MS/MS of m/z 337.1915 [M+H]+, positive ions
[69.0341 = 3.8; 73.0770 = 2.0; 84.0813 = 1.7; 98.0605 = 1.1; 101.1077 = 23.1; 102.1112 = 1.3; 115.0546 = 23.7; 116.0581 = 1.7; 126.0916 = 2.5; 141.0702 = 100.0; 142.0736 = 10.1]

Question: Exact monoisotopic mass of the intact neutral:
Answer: 336.1838
Question: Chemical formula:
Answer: C21H24N2O2
Question: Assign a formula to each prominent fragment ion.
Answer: 141.0702 C11H9+, 101.1077 C5H13N2+, 69.0341 C4H5O+
Question: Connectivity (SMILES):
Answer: O=C(C1CC1)N1CCCN(C(=O)Cc2cccc3ccccc23)CC1
Question: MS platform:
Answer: Bruker timsTOF Pro 2
Question: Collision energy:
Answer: 60 eV
Question: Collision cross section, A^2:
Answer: 177.9
